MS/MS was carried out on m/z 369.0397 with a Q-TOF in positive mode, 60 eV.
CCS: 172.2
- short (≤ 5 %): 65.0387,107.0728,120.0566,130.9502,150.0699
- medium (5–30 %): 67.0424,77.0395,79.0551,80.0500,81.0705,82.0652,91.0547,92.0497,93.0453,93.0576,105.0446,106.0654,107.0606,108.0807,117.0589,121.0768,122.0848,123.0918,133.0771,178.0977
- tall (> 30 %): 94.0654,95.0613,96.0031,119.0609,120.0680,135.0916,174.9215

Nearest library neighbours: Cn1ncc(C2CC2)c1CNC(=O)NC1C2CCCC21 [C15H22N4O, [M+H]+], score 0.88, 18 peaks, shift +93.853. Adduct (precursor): [M+H]+. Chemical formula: C14H17BrN4OS. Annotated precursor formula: C14H18BrN4OS+. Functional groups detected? urea, thiophene, pyrazole, aryl bromide. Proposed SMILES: Cn1ncc(C2CC2)c1CNC(=O)NCc1ccc(Br)s1. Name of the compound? 1-[(5-bromothiophen-2-yl)methyl]-3-[(4-cyclopropyl-1-methyl-1H-pyrazol-5-yl)methyl]urea.
